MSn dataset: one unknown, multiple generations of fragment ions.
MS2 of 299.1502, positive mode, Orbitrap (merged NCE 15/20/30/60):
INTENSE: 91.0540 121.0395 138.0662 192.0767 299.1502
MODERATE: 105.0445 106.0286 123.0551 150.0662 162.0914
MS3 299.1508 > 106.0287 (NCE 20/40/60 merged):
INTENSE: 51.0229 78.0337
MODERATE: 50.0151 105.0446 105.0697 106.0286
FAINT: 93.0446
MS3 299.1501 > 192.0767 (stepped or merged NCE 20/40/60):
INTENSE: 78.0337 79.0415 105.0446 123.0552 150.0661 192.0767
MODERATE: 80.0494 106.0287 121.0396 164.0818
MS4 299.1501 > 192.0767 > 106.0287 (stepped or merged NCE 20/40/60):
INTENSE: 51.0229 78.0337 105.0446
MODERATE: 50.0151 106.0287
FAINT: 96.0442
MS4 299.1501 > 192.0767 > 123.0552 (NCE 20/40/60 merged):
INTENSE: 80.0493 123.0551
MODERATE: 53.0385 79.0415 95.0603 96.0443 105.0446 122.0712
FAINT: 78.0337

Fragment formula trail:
C16H19N4O2+ -(C10H15N3O)-> C6H4NO+
C16H19N4O2+ -(C7H9N)-> C9H10N3O2+ -(C3H6N2O)-> C6H4NO+
C16H19N4O2+ -(C7H9N)-> C9H10N3O2+ -(C3H3NO)-> C6H7N2O+
adduct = [M+H]+
formula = C16H18N4O2
class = Pyridines and derivatives / Pyridinecarboxylic acids and derivatives
name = Nialamide
smiles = C(CNNC(=O)c1ccncc1)C(=O)NCc1ccccc1
